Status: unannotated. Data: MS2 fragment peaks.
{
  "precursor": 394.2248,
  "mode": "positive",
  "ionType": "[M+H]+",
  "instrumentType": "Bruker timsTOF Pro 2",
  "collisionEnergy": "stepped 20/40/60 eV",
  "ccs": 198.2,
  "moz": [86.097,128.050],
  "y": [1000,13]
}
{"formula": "C22H27N5O2", "smiles": "C1CCCC1(NC(=O)c1ccc2ccccc2n1)c1noc(CN(CC)CC)n1"}
